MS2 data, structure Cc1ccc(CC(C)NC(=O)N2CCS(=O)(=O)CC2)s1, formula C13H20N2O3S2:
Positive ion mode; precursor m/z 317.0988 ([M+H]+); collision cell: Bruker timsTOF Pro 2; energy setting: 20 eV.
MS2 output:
Intense [30-100%]: m/z 136.0430 139.0581 182.0637
Moderate [5-30%]: m/z 205.0644
Faint [0-5%]: m/z 111.0269 162.0223 177.1026
